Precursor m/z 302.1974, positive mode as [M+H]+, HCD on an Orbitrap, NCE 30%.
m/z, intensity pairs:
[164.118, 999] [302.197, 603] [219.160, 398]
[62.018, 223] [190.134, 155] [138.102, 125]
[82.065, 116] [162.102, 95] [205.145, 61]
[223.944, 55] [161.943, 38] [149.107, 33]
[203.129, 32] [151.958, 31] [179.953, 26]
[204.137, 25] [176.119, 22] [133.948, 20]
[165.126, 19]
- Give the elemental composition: C16H23N5O
- Identify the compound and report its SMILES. Cc1nc(C)c(C)c(N2CCN(Cc3cc(C)on3)CC2)n1
- Name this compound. 2,4,5-trimethyl-6-{4-[(5-methyl-1,2-oxazol-3-yl)methyl]piperazin-1-yl}pyrimidine
